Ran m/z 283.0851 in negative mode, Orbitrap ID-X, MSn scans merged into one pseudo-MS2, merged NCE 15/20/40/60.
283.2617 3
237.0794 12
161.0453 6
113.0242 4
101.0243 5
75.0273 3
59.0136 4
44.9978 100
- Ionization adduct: [M+HCOO]-
- Which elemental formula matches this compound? C9H18O5S
- NEUTRAL_LOSSES: CH2O2 (formic acid from the adduct) to 237.0794
- Indicative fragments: 113.0242 = hexuronic-acid or hexose ring fragment
- Double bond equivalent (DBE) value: 1
- Class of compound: Organooxygen compounds / Carbohydrates and carbohydrate conjugates
- Compound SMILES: CC(C)SC1OC(CO)C(O)C(O)C1O
- Substance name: IPTG
